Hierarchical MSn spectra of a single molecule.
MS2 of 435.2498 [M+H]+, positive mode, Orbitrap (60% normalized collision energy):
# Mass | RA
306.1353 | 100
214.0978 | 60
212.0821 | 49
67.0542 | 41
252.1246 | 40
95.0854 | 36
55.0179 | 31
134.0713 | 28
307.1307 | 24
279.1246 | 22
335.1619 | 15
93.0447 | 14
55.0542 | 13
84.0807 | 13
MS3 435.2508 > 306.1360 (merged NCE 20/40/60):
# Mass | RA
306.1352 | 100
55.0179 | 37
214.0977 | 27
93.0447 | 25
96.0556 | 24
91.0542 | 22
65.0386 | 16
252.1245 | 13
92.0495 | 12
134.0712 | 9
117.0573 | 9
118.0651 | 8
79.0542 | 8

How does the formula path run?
C24H31N6O2+ -(C7H15NO)-> C17H16N5O+
Give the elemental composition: C24H30N6O2. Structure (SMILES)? C=CC(=O)Nc1cccc(Nc2cc(N3CCCCC3CCO)nc3c(CC)cnn23)c1. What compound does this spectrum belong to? CDK12-IN-E9.
